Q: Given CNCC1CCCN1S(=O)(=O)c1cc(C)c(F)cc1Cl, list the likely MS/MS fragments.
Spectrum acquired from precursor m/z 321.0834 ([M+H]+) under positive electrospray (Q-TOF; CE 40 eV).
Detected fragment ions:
70.066  3 C4H8N+, 82.066  5 C5H8N+, 83.073  2 C5H9N+, 84.081  4 C5H10N+, 96.081  6 C6H10N+, 98.097  10 C6H12N+, 107.030  5 C7H4F+, 131.006  6 C6H5ClF+, 143.006  91 C7H5ClF+, 159.002  63, 171.013  44, 190.973  2 C7H5ClFOS+, 206.968  100 C7H5ClFO2S+, 235.995  5 C8H8ClFNO2S+, 290.042  8 C12H14ClFNO2S+
